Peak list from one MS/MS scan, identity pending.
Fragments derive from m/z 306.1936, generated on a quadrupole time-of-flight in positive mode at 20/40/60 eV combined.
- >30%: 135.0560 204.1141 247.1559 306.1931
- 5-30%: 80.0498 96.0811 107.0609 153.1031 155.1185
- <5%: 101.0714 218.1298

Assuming [M+H]+, what neutral mass results? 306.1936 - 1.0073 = 305.1863 Da.
12 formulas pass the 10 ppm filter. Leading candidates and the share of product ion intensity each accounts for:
C12H24FN5O3 0.0 ppm, 93%
C13H28N3O3P -1.7 ppm, 58%
C15H23N5O2 +3.8 ppm, 100%
C10H24ClN9 +6.6 ppm, 88%
Top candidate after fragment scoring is C15H23N5O2 at +3.8 ppm with RDBE 7.
Explaining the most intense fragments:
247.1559 C13H19N4O+, loss of C2H5NO
204.1141 C11H14N3O+, loss of C4H10N2O
155.1185 C8H15N2O+, loss of C7H9N3O
153.1031 C8H13N2O+, loss of C7H11N3O
135.0560 C7H7N2O+, loss of C8H17N3O
107.0609 C6H7N2+, loss of C9H17N3O2
96.0811 C6H10N+, loss of C9H14N4O2
These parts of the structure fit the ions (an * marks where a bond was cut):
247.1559 *CN1CCC(NC(=O)c2cnc(C)nc2C)CC1
155.1185 *C1CCN(CC(=O)NC)CC1
153.1031 *C1CCN(CC(=O)NC)CC1
135.0560 *C(=O)c1cnc(C)nc1C
Best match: CNC(=O)CN1CCC(NC(=O)c2cnc(C)nc2C)CC1 [C15H23N5O2]
